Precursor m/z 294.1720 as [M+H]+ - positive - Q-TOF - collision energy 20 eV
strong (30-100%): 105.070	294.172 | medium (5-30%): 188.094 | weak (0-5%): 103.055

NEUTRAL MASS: 293.1640
FORMULA: C17H19N5
RDBE: 11
GROUPS: tertiary amine, nitrile, benzene ring, piperazine
SMILES: Cc1ccccc1CN1CCN(c2nccnc2C#N)CC1
